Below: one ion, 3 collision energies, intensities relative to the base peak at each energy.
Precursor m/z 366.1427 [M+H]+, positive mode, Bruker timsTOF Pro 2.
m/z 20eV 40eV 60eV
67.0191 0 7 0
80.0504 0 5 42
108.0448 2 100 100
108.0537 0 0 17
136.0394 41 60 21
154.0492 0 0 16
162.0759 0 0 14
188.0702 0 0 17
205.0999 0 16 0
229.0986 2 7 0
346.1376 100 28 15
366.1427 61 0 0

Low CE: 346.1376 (C18H18F2N3O2+) most intense. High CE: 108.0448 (C6H6NO+) most intense.
MS2 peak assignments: 346.1376 C18H18F2N3O2+, 188.0702 C11H10NO2+, 136.0394 C7H6NO2+, 108.0448 C6H6NO+. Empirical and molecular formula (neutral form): C18H18F3N3O2. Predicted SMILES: Cc1cc(C(=O)N2CCN(c3ccc(C(F)(F)F)cc3)CC2)cc(O)n1.
